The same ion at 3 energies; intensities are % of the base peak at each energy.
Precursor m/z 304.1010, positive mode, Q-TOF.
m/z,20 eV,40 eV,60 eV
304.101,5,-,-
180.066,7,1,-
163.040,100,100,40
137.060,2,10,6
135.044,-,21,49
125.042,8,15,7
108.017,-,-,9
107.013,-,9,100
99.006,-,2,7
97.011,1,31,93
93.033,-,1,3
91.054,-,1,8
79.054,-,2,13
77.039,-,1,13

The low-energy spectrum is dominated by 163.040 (C9H7O3+), the high-energy spectrum by 107.013 (C6H3O2+).
Q: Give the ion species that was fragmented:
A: [M+H]+
Q: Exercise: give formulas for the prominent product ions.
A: 163.040 C9H7O3+, 135.044 C8H7O2+, 125.042 C7H9S+, 107.013 C6H3O2+, 97.011 C5H5S+, 79.054 C6H7+, 77.039 C6H5+
Q: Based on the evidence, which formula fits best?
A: C16H17NO3S
Q: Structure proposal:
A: c12cc(C(=O)NC(C)Cc3ccsc3)ccc1OCCO2
